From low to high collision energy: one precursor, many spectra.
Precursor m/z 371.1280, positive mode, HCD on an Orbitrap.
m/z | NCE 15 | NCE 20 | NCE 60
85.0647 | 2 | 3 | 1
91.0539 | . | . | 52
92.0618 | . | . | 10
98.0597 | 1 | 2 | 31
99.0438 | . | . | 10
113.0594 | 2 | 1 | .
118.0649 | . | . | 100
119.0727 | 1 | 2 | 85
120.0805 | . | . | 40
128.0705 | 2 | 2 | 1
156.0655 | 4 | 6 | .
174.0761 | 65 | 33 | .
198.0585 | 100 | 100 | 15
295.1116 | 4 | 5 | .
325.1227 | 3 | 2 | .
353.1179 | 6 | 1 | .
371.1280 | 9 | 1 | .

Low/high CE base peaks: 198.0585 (C9H12NO2S+) / 118.0649 (C8H8N+).
- Adduct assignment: [M+H]+
- Identify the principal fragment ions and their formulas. 198.0585 C9H12NO2S+; 174.0761 C7H12NO4+; 120.0805 C8H10N+; 119.0727 C8H9N+; 118.0649 C8H8N+; 98.0597 C5H8NO+; 91.0539 C7H7+
- Molecular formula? C16H22N2O6S
- Any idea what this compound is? 4-{[1-(3-methanesulfonamidophenyl)ethyl]carbamoyl}oxane-4-carboxylic acid
- Output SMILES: CC(NC(=O)C1(C(=O)O)CCOCC1)c1cccc(NS(C)(=O)=O)c1
